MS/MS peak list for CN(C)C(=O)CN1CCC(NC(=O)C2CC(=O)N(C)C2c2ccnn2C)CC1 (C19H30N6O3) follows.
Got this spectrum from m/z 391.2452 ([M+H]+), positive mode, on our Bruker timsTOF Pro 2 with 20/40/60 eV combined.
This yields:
MZ=70.065 | h=0.06 | ion=C4H8N+ / MZ=83.060 | h=0.03 | ion=C4H7N2+ / MZ=96.081 | h=0.05 | ion=C6H10N+ / MZ=109.040 | h=0.10 | ion=C5H5N2O+ / MZ=119.061 | h=0.04 | ion=C7H7N2+ / MZ=121.076 | h=0.08 | ion=C7H9N2+ / MZ=124.086 | h=0.37 | ion=C6H10N3+ / MZ=134.060 | h=0.02 | ion=C8H8NO+ / MZ=139.087 | h=0.10 | ion=C7H11N2O+ / MZ=147.056 | h=0.02 | ion=C8H7N2O+ / MZ=149.071 | h=0.03 | ion=C8H9N2O+ / MZ=152.071 | h=0.02 | ion=C8H10NO2+ / MZ=178.097 | h=0.02 | ion=C9H12N3O+ / MZ=180.114 | h=0.05 | ion=C9H14N3O+ / MZ=206.093 | h=0.05 | ion=C10H12N3O2+ / MZ=216.113 | h=0.02 | ion=C12H14N3O+ / MZ=244.109 | h=0.14 | ion=C13H14N3O2+ / MZ=275.151 | h=0.27 | ion=C14H19N4O2+ / MZ=318.193 | h=0.40 | ion=C16H24N5O2+ / MZ=391.246 | h=1.00 | ion=C19H31N6O3+
